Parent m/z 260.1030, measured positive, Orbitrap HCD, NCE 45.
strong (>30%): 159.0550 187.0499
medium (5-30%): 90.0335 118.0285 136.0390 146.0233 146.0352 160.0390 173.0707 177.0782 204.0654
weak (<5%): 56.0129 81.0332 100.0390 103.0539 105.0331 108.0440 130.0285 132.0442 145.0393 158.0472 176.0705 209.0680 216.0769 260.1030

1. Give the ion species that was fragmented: [M+H]+
2. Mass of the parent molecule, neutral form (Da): 259.0957
3. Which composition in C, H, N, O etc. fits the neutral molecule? C13H13N3O3
4. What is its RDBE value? 9
5. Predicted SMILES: Cc1nnc(-c2cccc(C(=O)N3CC(O)C3)c2)o1
